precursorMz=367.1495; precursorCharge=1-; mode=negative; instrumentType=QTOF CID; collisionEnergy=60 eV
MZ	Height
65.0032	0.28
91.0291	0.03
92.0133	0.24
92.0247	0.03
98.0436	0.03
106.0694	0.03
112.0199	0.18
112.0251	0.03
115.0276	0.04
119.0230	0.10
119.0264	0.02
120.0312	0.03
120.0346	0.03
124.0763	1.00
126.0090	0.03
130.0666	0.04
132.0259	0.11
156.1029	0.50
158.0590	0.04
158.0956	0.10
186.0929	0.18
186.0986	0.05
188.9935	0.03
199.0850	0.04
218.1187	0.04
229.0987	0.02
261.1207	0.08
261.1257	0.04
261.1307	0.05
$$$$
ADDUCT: [M+HCOO]-
FORMULA: C14H21F3N2O3
SMILES: COC1(C(=O)N2CC(C(N)=O)C(C(F)(F)F)C2)CCCCC1
